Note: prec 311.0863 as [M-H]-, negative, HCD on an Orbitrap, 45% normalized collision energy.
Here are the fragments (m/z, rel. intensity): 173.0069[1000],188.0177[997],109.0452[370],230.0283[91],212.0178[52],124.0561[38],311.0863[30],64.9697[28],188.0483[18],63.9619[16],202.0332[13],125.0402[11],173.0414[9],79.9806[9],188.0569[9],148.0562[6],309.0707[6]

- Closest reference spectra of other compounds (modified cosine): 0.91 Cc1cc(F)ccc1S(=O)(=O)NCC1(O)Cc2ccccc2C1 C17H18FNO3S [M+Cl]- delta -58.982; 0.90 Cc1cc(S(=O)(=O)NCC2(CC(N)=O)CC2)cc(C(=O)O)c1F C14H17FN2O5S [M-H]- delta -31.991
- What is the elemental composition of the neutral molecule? C14H17FN2O3S
- Calc. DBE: 7
- Functional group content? alcohol, sulfonamide, benzene ring, aryl fluoride
- Inferred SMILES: Cc1cc(F)ccc1S(=O)(=O)NCC(O)c1cccn1C
